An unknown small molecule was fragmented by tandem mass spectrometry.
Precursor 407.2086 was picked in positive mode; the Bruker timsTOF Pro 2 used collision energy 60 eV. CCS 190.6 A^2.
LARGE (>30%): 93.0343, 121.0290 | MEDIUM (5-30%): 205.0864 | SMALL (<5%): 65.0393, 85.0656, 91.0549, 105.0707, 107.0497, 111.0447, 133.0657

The [M+H]+ assignment implies a neutral mass of 407.2086 - 1.0073 = 406.2013 Da.
Of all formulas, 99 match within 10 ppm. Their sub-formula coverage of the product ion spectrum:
C10H25F3N10O4 +0.2 ppm, 100%
C16H26N10OS +0.4 ppm, 100%
C20H27FN4O4 -0.8 ppm, 100%
C21H31N2O4P -2.0 ppm, 100%
C23H26N4O3 +2.1 ppm, 100%
Candidate C23H26N4O3 preferred (+2.1 ppm, RDBE 13); candidates such as C10H25F3N10O4 achieve the same coverage only with more heteroatom kinds.
Fragment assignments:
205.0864 C12H13O3+, loss of C11H14N4
121.0290 C7H5O2+, loss of C16H22N4O
93.0343 C6H5O+, loss of C17H22N4O2
85.0656 C5H9O+, loss of C18H18N4O2
65.0393 C5H5+, loss of C18H22N4O3
Annotated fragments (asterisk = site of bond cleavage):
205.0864 *C(=O)c1cccc(OCC2CCCO2)c1
121.0290 *Oc1cccc(C(*)=O)c1
93.0343 *Oc1cccc(*)c1
85.0656 *CC1CCCO1
The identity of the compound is O=C(c1cccc(OCC2CCCO2)c1)N1CCC(c2nnc3ccccn23)CC1, formula C23H26N4O3.
